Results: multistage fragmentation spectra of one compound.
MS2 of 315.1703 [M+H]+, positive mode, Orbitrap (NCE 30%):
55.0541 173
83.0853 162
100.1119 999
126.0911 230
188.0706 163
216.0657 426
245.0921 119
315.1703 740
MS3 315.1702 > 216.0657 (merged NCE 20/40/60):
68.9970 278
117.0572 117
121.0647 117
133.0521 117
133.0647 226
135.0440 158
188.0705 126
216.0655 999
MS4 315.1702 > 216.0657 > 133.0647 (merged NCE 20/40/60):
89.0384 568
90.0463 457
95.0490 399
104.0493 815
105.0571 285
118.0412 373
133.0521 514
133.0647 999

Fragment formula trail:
C18H23N2O3+ -(C6H13N)-> C12H10NO3+
Question: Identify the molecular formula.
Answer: C18H22N2O3
Question: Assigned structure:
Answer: COc1cccc(-c2cc(CC(=O)N3CCCCC3C)no2)c1
